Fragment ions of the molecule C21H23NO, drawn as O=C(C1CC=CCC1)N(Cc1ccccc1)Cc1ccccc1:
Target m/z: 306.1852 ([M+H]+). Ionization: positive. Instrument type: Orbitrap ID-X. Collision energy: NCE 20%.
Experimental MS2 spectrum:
91.0541; 399 / 120.0806; 27 / 138.0913; 29 / 181.1012; 100 / 306.1854; 1000
